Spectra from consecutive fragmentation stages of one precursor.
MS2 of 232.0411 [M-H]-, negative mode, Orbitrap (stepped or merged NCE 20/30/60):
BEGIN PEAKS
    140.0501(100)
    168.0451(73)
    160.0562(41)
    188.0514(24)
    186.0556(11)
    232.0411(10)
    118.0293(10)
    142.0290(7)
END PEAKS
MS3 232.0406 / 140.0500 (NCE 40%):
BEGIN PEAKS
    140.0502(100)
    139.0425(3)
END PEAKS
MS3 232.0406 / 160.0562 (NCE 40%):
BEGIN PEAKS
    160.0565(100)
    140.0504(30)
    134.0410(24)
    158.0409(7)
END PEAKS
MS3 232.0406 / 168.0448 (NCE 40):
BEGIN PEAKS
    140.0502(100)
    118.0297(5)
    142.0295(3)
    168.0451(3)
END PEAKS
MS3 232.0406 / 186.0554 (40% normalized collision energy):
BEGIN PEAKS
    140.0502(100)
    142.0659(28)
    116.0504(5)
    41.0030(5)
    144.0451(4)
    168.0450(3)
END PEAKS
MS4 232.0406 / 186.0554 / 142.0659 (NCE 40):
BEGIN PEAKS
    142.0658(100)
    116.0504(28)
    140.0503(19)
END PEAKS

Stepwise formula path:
C12H7FNO3-, minus C2HFO3 gives C10H6N-
C12H7FNO3-, minus C2O3 gives C10H7FN-
C12H7FNO3-, minus CHFO2 gives C11H6NO-
Question: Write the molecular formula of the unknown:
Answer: C12H8FNO3
Question: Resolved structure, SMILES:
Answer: O=C(O)c1ccc(=O)n(-c2ccccc2F)c1
Question: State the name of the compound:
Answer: 1-(2-fluorophenyl)-6-oxo-1,6-dihydropyridine-3-carboxylic acid
